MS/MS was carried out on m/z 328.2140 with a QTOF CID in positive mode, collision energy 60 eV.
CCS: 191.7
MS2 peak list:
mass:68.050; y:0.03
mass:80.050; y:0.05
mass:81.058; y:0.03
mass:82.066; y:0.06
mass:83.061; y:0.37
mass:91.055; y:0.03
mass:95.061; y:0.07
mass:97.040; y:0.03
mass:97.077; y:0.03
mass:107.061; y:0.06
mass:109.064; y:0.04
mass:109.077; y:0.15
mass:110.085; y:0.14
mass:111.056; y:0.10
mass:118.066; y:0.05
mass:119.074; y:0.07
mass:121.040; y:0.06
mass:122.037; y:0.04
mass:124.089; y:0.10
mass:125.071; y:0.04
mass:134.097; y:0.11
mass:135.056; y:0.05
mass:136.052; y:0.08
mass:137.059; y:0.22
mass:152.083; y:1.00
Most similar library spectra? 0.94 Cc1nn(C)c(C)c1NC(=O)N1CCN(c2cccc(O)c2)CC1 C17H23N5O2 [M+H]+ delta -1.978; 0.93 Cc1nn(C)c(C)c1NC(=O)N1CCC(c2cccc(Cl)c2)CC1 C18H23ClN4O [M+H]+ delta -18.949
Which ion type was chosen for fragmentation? [M+H]+
Monoisotopic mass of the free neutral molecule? 327.2059
Assigned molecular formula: C18H25N5O
Enter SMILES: Cc1ccccc1N1CCN(C(=O)Nc2c(C)nn(C)c2C)CC1
